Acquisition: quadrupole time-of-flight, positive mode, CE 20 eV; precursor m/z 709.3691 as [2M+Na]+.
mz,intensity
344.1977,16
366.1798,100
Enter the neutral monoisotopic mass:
343.1896
MolecularFormula:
C19H25N3O3
